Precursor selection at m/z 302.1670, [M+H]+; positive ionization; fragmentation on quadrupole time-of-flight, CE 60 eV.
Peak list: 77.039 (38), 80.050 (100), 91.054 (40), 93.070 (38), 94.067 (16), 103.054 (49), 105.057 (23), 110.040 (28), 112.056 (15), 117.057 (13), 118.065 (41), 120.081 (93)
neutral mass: 301.1590
candidate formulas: C14H21F2N3O2 (-1.5 ppm), C17H20FN3O (+2.3 ppm), C9H24FN5O3S (+4.4 ppm), C11H22F3N3O3 (-5.3 ppm); 20 CHNOPSFCl formulas within 10 ppm
formula: C17H20FN3O
fragments: 120.081 C8H10N+, 118.065 C8H8N+, 110.040 C6H5FN+, 103.054 C8H7+, 93.070 C7H9+, 91.054 C7H7+, 80.050 C5H6N+, 77.039 C6H5+
smiles: O=C(CCN1CCCC1c1ccc[nH]1)Nc1ccccc1F
